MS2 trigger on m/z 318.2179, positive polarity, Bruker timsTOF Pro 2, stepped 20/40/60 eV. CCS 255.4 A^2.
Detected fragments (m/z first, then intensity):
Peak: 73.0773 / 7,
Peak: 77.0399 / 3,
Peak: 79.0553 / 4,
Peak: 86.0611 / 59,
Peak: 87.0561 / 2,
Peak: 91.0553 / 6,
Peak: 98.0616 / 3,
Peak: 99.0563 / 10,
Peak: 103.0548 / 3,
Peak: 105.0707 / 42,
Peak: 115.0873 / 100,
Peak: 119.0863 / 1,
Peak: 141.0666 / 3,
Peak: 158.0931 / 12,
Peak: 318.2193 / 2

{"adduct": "[M+H]+", "formula": "C18H27N3O2", "smiles": "CCC(NC(=O)N1CCNC(=O)CC1)C(C)(C)c1ccccc1"}
